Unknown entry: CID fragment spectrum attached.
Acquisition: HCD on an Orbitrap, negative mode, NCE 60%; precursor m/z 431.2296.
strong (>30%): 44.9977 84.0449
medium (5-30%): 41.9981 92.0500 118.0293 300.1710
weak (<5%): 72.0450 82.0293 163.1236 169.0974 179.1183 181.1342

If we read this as [M+HCOO]-, the neutral should be 431.2296 - 44.9982 = 386.2314 Da.
25 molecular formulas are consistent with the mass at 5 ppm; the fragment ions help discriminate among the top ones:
C21H30N4O3 -1.0 ppm, 100%
C16H31ClN8O +1.2 ppm, 100%
C15H31N8O2P +1.7 ppm, 100%
C14H30N10OS -2.8 ppm, 100%
Parsimony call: C21H30N4O3 (-1.0 ppm, RDBE 9) beats C16H31ClN8O, which covers the fragments equally but needs more heteroatom kinds.
Which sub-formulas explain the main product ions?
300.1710 C17H22N3O2-, loss of C5H9NO3
179.1183 C10H15N2O-, loss of C12H16N2O4
118.0293 C7H4NO-, loss of C15H27N3O4
92.0500 C6H6N-, loss of C16H25N3O5
84.0449 C4H6NO-, loss of C18H25N3O4
41.9981 CNO-, loss of C21H31N3O4; cyanate
Cleaved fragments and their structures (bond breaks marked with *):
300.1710 *CCC(=O)N(C)CC1CCN(C(=O)Nc2ccccc2)CC1
118.0293 *C(=O)Nc1ccccc1
92.0500 *Nc1ccccc1
84.0449 *N1CCCC1=O
Candidate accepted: CN(CC1CCN(C(=O)Nc2ccccc2)CC1)C(=O)CCN1CCCC1=O, C21H30N4O3.
